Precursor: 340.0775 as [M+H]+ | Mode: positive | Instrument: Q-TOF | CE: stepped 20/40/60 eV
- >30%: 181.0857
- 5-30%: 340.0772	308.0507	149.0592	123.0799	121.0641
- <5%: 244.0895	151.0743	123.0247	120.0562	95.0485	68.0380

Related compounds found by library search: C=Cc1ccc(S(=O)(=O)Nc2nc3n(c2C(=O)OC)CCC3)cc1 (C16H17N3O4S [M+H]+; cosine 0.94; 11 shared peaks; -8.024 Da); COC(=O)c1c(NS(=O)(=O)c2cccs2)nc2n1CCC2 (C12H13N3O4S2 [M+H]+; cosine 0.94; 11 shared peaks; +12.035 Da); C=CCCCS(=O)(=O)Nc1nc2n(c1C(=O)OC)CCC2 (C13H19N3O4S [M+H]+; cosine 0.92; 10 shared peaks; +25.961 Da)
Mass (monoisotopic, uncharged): 339.0689
What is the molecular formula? C14H14FN3O4S
What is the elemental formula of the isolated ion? C14H15FN3O4S+
Calc. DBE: 9
Inferred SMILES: COC(=O)c1c(NS(=O)(=O)c2cccc(F)c2)nc2n1CCC2
